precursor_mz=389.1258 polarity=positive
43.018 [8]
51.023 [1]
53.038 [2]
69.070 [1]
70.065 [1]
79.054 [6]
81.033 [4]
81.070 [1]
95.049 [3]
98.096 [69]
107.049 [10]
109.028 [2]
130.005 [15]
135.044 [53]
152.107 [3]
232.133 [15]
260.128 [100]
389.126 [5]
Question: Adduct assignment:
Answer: [M+H]+
Question: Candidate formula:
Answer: C20H21ClN2O4
Question: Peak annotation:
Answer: 260.128 C15H18NO3+, 232.133 C14H18NO2+, 135.044 C8H7O2+, 130.005 C5H5ClNO+, 98.096 C6H12N+
Question: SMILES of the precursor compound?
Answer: O=C(C1COc2ccccc2O1)N1CCC(COc2ccncc2Cl)CC1
Question: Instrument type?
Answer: Orbitrap ID-X, MSn scans merged into one pseudo-MS2
Question: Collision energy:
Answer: stepped or merged NCE 15/20/40/60
